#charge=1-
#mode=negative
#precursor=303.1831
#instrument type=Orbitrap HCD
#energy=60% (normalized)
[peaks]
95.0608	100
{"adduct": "[M-H]-", "neutral_mass": "304.1899", "precursor_ion": "C16H23N4O2-", "formula": "C16H24N4O2", "rdbe": "7", "smiles": "CCc1cc(=O)n(CC(=O)NCCC2=CCCCC2)c(N)n1"}
